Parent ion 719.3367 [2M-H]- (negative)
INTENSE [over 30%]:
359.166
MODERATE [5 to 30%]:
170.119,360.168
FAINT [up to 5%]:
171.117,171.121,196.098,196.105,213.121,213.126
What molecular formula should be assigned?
C16H28N2O5S
Major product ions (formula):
196.098 C10H14NO3-, 170.119 C9H16NO2-
Groups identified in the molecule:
carboxylic acid; sulfone; urea
SMILES:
CC(NC(=O)NCC1CCCCS1(=O)=O)C1CC(C(=O)O)C1(C)C
Instrument:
Bruker timsTOF Pro 2
Energy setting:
40 eV
CCS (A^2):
265.2
